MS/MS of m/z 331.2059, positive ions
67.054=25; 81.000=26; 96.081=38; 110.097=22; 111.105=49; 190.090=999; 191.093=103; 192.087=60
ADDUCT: [M+H]+
CANDIDATE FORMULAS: C16H30N2O3S (+2.8 ppm), C13H29ClF2N4O (-3.5 ppm), C17H31O4P (+8.0 ppm), C13H26N6O4 (-8.9 ppm); 23 CHNOPSFCl formulas within 10 ppm
FORMULA: C16H30N2O3S
NAME: 1-(3,5-dimethylpiperidin-1-yl)-2-[(2-methanesulfonylcyclopentyl)(methyl)amino]ethan-1-one
SMILES: C1(C)CC(C)CN(C(=O)CN(C)C2CCCC2S(C)(=O)=O)C1
INSTRUMENT: Bruker timsTOF Pro 2
COLLISION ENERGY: 40 eV
CCS: 179.2
